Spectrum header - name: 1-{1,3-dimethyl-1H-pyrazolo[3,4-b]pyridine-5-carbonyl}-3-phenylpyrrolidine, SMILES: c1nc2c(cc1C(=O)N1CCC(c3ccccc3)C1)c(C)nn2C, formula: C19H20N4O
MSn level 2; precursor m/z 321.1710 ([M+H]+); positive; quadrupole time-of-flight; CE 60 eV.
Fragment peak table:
78.0345:14 91.0550:29 92.0507:14 105.0454:19 119.0614:33 131.0502:12 146.0724:100 148.0875:10 174.0680:66 176.0829:10
